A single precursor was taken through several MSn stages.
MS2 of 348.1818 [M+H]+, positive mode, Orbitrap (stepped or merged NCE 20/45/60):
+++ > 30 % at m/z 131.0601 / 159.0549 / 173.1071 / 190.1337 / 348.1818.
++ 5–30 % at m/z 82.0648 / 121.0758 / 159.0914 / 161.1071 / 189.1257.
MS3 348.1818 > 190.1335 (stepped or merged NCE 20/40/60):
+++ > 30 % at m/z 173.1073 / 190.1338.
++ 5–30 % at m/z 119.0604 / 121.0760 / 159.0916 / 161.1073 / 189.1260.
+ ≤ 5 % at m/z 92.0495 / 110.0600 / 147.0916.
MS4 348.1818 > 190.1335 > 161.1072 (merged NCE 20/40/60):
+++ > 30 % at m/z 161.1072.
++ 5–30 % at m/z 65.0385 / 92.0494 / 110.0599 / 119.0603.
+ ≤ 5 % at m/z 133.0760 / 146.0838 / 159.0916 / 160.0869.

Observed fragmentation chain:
C20H22N5O+ -(C9H6N2O)-> C11H16N3+ -(CH3N)-> C10H13N2+
{"formula": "C20H21N5O", "smiles": "O=C(Cc1[nH]nc2ccccc12)N1Cc2ncccc2N2CCCC2C1"}
